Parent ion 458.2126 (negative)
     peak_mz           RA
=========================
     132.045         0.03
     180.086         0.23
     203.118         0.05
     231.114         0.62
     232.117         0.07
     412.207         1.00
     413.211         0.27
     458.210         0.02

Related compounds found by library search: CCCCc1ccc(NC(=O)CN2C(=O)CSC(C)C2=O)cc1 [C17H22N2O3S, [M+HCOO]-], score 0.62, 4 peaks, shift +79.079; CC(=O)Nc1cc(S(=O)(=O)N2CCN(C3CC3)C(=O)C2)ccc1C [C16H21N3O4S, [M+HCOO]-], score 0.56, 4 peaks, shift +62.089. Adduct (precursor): [M+HCOO]-. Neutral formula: C23H31N3O2S. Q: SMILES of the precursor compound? CCC(C)NC(=O)c1cccc(CNC(=O)c2ccc(CN3CCCCC3)s2)c1. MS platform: Bruker timsTOF Pro 2. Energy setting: 20/40/60 eV combined. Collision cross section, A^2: 223.5.
